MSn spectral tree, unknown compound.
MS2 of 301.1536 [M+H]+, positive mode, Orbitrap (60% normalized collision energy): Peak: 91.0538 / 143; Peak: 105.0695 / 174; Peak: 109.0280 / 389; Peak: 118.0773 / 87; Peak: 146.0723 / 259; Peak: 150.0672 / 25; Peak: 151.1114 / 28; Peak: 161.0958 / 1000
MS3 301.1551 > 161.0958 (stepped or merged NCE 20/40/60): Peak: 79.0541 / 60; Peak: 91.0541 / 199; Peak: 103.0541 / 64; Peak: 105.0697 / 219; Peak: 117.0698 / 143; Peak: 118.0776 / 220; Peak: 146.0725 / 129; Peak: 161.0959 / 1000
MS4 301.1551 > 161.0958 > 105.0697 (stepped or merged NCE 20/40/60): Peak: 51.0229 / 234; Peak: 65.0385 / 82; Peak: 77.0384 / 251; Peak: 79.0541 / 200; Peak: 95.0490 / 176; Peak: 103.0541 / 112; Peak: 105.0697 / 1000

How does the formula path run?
C17H21N2O3+ -(C6H8N2O2)-> C11H13O+ -(C3H4O)-> C8H9+
1. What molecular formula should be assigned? C17H20N2O3
2. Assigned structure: c1(C(C)(C)C)ccc(C(=O)NNC(=O)c2ccoc2C)cc1
